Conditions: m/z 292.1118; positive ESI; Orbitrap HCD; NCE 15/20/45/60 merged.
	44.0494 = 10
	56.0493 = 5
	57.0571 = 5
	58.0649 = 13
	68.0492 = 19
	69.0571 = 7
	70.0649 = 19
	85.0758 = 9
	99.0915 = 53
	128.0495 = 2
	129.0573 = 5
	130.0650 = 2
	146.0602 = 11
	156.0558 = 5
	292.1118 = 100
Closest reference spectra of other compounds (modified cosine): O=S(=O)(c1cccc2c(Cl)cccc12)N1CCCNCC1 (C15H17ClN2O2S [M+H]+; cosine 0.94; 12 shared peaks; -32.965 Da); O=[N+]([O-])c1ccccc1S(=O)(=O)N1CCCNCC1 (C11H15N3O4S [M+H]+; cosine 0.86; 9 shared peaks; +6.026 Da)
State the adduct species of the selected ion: [M+H]+
Which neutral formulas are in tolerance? C14H14F5N (-0.4 ppm), C12H11F2N7 (+0.4 ppm), C14H17N3O2S (+1.3 ppm), C12H19FNO4P (+3.3 ppm), C9H18ClN7S (+4.2 ppm); 19 CHNOPSFCl formulas within 5 ppm
Which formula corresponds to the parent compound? C14H17N3O2S
Main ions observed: 99.0915 C5H11N2+, 70.0649 C4H8N+, 68.0492 C4H6N+
What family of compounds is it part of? Organoheterocyclic compounds / Isoquinolines and derivatives
Known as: Fasudil
Structure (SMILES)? O=S(=O)(c1cccc2cnccc12)N1CCCNCC1
